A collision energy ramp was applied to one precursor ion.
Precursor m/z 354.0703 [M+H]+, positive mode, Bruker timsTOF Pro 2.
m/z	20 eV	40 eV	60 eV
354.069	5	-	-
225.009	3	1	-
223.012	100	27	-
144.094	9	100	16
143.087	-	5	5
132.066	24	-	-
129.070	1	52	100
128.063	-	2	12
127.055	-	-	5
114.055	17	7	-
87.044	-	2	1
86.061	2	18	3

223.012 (C11H12Br+) is most intense at low collision energy but is overtaken by 129.070 (C10H9+) at high collision energy.
Molecular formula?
C16H20BrNO3
Can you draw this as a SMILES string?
CC(C)(C(=O)O)C(=O)NC1CCCCc2cc(Br)ccc21
